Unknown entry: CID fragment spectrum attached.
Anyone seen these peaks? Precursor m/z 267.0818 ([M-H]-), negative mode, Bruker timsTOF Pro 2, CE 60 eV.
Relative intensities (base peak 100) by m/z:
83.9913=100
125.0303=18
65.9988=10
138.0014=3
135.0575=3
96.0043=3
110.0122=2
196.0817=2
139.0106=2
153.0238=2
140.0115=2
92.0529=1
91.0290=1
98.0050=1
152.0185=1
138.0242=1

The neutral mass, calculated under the [M-H]- assumption, is 267.0818 + 1.0073 = 268.0891 Da.
With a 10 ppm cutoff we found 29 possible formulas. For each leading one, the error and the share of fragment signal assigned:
C9H17FN2O4S -0.9 ppm, 97%
C12H16N2O3S +3.4 ppm, 99%
C9H14F2N2O5 +7.5 ppm, 96%
On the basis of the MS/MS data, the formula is C12H16N2O3S (+3.4 ppm; 6 rings and double bonds).
With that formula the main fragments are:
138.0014 C6H4NOS-, loss of C6H11NO2
83.9913 C3H2NS-, loss of C9H13NO3
The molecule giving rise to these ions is CCCC1(C(=O)O)CCCN1C(=O)c1cncs1 (C12H16N2O3S).
Chiral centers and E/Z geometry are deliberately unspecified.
